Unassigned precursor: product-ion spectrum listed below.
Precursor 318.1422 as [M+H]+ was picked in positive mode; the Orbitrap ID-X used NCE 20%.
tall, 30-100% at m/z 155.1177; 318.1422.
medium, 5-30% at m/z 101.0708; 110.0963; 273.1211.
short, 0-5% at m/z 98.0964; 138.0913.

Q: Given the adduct [M+H]+, what is the neutral mass? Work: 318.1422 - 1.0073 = 317.1349 Da.
19 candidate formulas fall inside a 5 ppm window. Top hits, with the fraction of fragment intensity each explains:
C12H15N9O2 +0.2 ppm, 84%
C14H18F3N3O2 -0.6 ppm, 100%
C9H16FN9O3 -3.4 ppm, 100%
C11H19F4N3O3 -4.2 ppm, 99%
C11H19N5O6 +4.4 ppm, 84%
Fragment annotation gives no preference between C14H18F3N3O2 and C9H16FN9O3; C14H18F3N3O2 is the formula (-0.6 ppm, RDBE 6).
Breaking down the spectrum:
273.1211 C13H16F3N2O+, loss of formamide (or NH3 + CO) (CH3NO)
155.1177 C8H15N2O+, loss of C6H4F3NO
110.0963 C7H12N+, loss of C7H7F3N2O2
101.0708 C4H9N2O+, loss of C10H10F3NO
The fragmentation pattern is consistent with NC(=O)CN1CCCC(COc2ncccc2C(F)(F)F)C1, formula C14H18F3N3O2.
Positional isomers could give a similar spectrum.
